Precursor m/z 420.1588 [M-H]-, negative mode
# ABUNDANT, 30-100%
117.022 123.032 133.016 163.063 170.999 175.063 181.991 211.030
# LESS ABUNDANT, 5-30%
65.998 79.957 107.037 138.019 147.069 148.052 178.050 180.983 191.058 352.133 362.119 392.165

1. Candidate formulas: C14H30Cl2FN5O4 (+0.4 ppm), C18H24ClF4N5 (+1.0 ppm), C20H27N3O5S (-2.5 ppm), C15H31Cl2F2N5S (+3.7 ppm), C16H28F4NO5P (+4.6 ppm); 74 CHNOPSFCl formulas within 5 ppm
2. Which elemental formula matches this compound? C20H27N3O5S
3. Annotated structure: CCC1Oc2ccc(S(=O)(=O)N3CCC(C(=O)N4CCCC4)CC3)cc2NC1=O
4. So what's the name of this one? 2-ETHYL-6-{[4-(PYRROLIDINE-1-CARBONYL)PIPERIDIN-1-YL]SULFONYL}-3,4-DIHYDRO-2H-1,4-BENZOXAZIN-3-ONE
5. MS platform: Orbitrap ID-X
6. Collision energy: NCE 60%
